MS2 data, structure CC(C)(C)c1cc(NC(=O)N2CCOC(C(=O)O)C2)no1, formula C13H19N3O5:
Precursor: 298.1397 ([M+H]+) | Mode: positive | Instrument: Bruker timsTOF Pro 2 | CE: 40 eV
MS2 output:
- Large, > 30 %: 86.061 [C4H8NO+] 130.050 [C5H8NO3+] 167.082 [C8H11N2O2+]
- Medium, 5–30 %: 84.045 [C4H6NO+] 112.040 [C5H6NO2+] 132.066 [C5H10NO3+] 141.103 [C7H13N2O+]
CCS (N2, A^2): 170.3
